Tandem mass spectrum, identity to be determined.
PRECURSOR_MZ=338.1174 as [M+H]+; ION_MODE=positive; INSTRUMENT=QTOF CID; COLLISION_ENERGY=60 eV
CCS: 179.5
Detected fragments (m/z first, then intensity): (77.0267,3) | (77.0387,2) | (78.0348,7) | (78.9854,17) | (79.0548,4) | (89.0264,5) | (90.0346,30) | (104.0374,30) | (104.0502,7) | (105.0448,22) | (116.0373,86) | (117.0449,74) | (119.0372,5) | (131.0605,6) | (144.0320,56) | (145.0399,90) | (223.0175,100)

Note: [M+H]+ assumed; M = 338.1174 - 1.0073 = 337.1101 Da.
10 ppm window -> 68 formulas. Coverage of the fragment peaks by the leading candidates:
C14H17FN5O2P -0.8 ppm, 100%
C15H19N3O4S +1.5 ppm, 100%
C18H16ClN5 +2.1 ppm, 97%
C13H24NO5PS -3.4 ppm, 100%
C11H23F3NO3PS +3.8 ppm, 98%
Coverage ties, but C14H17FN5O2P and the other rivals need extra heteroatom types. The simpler C15H19N3O4S is right (+1.5 ppm; RDBE 8).
What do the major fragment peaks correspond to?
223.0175 C9H7N2O3S+, loss of C6H13NO
145.0399 C8H5N2O+, loss of C7H15NO3S
117.0449 C7H5N2+, loss of C8H15NO4S
116.0373 C7H4N2+, loss of C8H16NO4S
90.0346 C6H4N+, loss of C9H16N2O4S
78.9854 CH3O2S+, loss of C14H17N3O2
78.0348 C5H4N+, loss of C10H16N2O4S
These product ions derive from CS(=O)(=O)c1nc(C(=O)NCC2CCCCO2)c2ccccn12, molecular formula C15H19N3O4S.
